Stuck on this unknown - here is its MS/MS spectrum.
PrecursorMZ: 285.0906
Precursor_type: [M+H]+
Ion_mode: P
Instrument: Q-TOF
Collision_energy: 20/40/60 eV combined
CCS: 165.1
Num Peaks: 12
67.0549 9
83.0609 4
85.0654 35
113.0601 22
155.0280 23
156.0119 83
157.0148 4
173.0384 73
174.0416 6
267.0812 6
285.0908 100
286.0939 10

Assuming [M+H]+, what neutral mass results? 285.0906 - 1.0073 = 284.0833 Da.
We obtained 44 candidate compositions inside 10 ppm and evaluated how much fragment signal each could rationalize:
C10H10F2N6O2 0.0 ppm, 83%
C12H16N2O4S +0.9 ppm, 90%
C11H14FN4O2P -1.8 ppm, 51%
C11H18ClFO5 +2.3 ppm, 58%
C13H9FN6O +4.0 ppm, 74%
Formula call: C12H16N2O4S | +0.9 ppm | RDBE 6
Assigned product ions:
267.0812 C12H15N2O3S+, loss of water (H2O)
173.0384 C6H9N2O2S+, loss of C6H8O2
156.0119 C6H6NO2S+, loss of C6H11NO2
155.0280 C6H7N2OS+, loss of C6H10O3
113.0601 C6H9O2+, loss of C6H8N2O2S
85.0654 C5H9O+, loss of C7H8N2O3S
67.0549 C5H7+, loss of C7H10N2O4S
These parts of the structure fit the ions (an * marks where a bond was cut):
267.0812 *C(=O)c1sc(CNC(=O)C2CCCOC2)nc1C
173.0384 *NCc1nc(C)c(C(=O)O)s1
156.0119 *Cc1nc(C)c(C(=O)O)s1
113.0601 *C(=O)C1CCCOC1
Answer: C12H16N2O4S, Cc1nc(CNC(=O)C2CCCOC2)sc1C(=O)O
